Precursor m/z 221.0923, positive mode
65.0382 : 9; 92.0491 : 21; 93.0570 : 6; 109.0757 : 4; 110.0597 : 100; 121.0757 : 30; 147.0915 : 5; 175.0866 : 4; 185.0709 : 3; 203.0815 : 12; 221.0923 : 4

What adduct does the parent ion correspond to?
[M+H]+
Molecular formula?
C11H12N2O3
Losses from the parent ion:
H2O (water) to 203.0815
Structure, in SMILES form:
O=C(O)C1CC(=O)N(Cc2ccccn2)C1
Instrument:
Orbitrap ID-X
Collision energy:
NCE 45%
